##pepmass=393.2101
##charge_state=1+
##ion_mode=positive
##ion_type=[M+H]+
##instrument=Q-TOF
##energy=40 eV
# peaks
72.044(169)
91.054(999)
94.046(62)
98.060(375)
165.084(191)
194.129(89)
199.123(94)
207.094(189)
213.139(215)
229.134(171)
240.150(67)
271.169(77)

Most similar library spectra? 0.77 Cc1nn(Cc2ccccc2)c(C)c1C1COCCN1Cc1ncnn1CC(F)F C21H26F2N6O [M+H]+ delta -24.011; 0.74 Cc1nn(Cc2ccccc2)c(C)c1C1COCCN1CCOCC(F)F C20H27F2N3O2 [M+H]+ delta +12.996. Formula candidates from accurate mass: C13H26F2N10S (-0.6 ppm), C20H26F2N4O2 (+1.1 ppm), C18H32O9 (-4.6 ppm), C20H31F3O2S (+8.0 ppm), C18H28N6O2S (+8.6 ppm); 73 CHNOPSFCl formulas within 10 ppm. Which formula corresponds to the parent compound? C20H26F2N4O2. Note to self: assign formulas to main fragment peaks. 213.139 C14H17N2+, 207.094 C8H13F2N2O2+, 165.084 C6H11F2N2O+, 98.060 C5H8NO+, 91.054 C7H7+. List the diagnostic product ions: 91.054 = benzyl/tropylium. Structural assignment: Cc1nn(Cc2ccccc2)c(C)c1C1COCCN1CC(=O)NCC(F)F.
